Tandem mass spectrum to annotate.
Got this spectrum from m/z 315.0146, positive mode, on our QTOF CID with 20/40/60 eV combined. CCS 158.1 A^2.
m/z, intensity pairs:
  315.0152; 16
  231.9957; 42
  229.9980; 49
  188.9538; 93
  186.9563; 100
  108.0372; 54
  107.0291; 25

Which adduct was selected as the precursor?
[M+H-NH3]+
Composition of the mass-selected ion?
C12H13BrFN2O2+
For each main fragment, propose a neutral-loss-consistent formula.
229.9980 C9H10BrFN+, 186.9563 C7H5BrF+, 108.0372 C7H5F+, 107.0291 C7H4F+
What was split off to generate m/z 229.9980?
C3H3NO2
Molecular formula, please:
C12H15BrFN3O2
What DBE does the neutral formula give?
6
Propose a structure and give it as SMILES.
CN(CCC(=O)NC(N)=O)Cc1cc(Br)ccc1F
